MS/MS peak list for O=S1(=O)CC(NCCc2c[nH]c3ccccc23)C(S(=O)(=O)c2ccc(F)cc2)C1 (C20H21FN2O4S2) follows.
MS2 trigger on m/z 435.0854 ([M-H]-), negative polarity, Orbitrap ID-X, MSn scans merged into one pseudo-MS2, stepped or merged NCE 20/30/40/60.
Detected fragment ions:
LOW (<5%): [64.970,75.024,101.039,159.092,435.083]
MID (5-30%): [63.962,78.985,121.045,129.058,185.006]
HIGH (>30%): [95.030,158.991,185.107]
